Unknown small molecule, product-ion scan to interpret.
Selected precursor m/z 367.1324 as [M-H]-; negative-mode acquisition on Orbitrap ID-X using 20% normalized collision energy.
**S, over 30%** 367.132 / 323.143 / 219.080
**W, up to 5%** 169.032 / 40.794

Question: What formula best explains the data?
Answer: C17H24N2O5S
Question: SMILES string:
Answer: Cc1cc(S(=O)(=O)N2CCC3OCCN(C)C3C2)cc(C(=O)O)c1C
Question: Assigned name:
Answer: 2,3-dimethyl-5-({4-methyl-octahydro-2H-pyrido[4,3-b][1,4]oxazin-6-yl}sulfonyl)benzoic acid
